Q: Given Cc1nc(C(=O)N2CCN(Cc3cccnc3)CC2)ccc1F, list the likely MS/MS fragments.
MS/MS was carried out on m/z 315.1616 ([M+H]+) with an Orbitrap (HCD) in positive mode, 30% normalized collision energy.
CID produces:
m/z 92.049 I 8; m/z 94.065 I 100; m/z 156.045 I 2; m/z 181.077 I 16; m/z 207.093 I 4
m/z 222.104 I 24; m/z 272.119 I 10
